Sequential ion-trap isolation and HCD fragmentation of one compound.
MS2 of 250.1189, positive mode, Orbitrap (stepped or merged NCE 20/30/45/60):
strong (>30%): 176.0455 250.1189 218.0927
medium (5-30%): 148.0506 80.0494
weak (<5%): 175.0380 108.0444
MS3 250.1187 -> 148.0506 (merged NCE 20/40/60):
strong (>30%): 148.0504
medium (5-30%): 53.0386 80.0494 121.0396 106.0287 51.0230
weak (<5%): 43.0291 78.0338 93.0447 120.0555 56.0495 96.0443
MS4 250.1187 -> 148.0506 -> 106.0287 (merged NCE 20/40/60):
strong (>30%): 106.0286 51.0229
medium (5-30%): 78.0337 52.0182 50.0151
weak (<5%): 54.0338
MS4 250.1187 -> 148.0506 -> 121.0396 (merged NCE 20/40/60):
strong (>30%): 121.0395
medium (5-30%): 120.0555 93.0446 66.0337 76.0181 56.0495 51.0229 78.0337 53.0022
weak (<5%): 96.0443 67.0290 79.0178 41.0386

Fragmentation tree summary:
C12H16N3O3+ -(C5H10O2)-> C7H6N3O+ -(CH2N2)-> C6H4NO+
C12H16N3O3+ -(C5H10O2)-> C7H6N3O+ -(CHN)-> C6H5N2O+
- PRECURSOR_TYPE: [M+H]+
- Molecular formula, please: C12H15N3O3
- What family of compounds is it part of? Organoheterocyclic compounds > Benzimidazoles > 2-benzimidazolylcarbamic acid esters
- Exam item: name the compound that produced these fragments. Oxibendazole
- Compound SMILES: CCCOc1ccc2nc(NC(=O)OC)[nH]c2c1
